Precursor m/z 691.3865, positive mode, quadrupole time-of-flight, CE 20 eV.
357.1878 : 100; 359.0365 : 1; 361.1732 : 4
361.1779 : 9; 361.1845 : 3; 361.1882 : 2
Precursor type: [2M+Na]+. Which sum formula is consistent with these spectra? C15H25F3N4O.
